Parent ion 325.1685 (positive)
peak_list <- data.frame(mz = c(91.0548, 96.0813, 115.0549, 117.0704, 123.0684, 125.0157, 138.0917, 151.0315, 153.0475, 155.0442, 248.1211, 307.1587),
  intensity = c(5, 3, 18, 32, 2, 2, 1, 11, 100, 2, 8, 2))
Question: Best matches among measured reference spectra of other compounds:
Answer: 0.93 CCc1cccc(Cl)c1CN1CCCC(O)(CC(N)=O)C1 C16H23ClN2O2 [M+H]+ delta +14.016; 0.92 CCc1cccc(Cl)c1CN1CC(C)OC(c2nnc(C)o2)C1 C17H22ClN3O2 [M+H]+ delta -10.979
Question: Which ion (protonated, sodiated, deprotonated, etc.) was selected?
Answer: [M+H]+
Question: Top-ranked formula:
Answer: C17H25ClN2O2
Question: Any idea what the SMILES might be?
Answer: CCc1cccc(Cl)c1CN1CCCC(O)(CC(=O)NC)C1
Question: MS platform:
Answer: Bruker timsTOF Pro 2
Question: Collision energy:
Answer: 40 eV
Question: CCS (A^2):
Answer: 173.5
